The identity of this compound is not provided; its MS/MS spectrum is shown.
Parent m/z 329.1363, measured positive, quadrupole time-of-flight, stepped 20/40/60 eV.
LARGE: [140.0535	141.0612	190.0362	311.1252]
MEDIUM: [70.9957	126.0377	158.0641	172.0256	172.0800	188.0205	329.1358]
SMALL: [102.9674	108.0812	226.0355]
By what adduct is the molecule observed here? [M+H]+
So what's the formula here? C15H24N2O2S2
Structure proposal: CC(C)c1nc(CS(=O)C(C)C(=O)NC2CCCC2)cs1
